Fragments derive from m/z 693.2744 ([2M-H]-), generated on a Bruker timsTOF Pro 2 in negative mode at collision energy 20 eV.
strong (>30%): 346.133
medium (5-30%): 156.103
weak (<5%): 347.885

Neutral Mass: 347.1401
Formula: C18H22ClN3O2
Precursor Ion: C36H43Cl2N6O4-
Fragments: 346.133 C18H21ClN3O2-, 156.103 C8H14NO2-
Smiles: CCC1(C(=O)O)CCCN(Cc2c[nH]nc2-c2cccc(Cl)c2)C1
Name: 1-{[3-(3-chlorophenyl)-1H-pyrazol-4-yl]methyl}-3-ethylpiperidine-3-carboxylic acid
